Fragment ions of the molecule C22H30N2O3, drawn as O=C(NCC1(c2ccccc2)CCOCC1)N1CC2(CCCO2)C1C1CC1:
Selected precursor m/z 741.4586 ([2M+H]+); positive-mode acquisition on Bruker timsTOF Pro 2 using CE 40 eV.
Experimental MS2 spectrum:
strong (>30%): 137.0965 [C9H13O+] 371.2338 [C22H31N2O3+]
medium (5-30%): 125.0966 [C8H13O+] 154.1225 [C9H16NO+]
weak (<5%): 197.1286 [C10H17N2O2+]
